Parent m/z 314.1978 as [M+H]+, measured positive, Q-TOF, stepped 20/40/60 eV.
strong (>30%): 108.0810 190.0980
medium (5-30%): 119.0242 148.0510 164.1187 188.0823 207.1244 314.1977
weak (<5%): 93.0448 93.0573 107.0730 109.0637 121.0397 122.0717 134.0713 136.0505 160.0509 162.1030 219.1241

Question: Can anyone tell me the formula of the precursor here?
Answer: C17H24N5O+
Question: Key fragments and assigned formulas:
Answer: 207.1244 C10H15N4O+, 190.0980 C10H12N3O+, 188.0823 C10H10N3O+, 164.1187 C9H14N3+, 148.0510 C7H6N3O+, 122.0717 C6H8N3+, 119.0242 C6H3N2O+, 108.0810 C7H10N+
Question: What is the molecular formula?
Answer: C17H23N5O
Question: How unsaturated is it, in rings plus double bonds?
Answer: 9
Question: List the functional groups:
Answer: aniline nitrogen, urea, pyridine, pyrrolidine
Question: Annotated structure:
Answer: Cc1ccc(CNC(=O)Nc2ccc(N3CCCC3)nc2)n1C
